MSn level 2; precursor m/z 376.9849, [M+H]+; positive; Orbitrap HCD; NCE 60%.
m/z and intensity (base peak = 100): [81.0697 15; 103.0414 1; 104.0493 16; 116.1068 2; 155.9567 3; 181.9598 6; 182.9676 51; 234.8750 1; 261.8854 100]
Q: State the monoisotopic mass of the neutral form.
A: 375.9786
Q: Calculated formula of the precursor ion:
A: C13H19Br2N2O+
Q: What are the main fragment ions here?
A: 261.8854 C7H6Br2N+; 182.9676 C7H6BrN+; 81.0697 C6H9+
Q: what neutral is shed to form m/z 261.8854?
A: C6H13NO
Q: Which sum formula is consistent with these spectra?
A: C13H18Br2N2O
Q: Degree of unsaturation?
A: 5
Q: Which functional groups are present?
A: alcohol, secondary amine, aniline nitrogen, benzene ring, aryl bromide
Q: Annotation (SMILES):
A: C1(NCc2cc(Br)cc(Br)c2N)CCC(O)CC1
